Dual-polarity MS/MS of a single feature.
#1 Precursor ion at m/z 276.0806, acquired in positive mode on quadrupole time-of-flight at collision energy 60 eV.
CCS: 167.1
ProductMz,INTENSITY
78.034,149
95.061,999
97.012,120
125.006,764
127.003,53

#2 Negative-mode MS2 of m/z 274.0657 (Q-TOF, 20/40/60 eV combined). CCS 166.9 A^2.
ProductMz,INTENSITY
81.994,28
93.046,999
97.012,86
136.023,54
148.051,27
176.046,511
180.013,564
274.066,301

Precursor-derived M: 275.0733 from 276.0806 as [M+H]+, 275.0730 from 274.0657 as [M-H]-.
Give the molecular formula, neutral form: C13H13N3O2S. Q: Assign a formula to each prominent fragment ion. from the [M-H]- precursor, 180.013 C8H6NO2S-; 176.046 C8H6N3O2-; 136.023 C7H6NS-; 97.012 C5H5S-; 93.046 C5H5N2-. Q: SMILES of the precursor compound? Cc1ccc(C(=O)NCC(=O)Nc2ccncc2)s1.
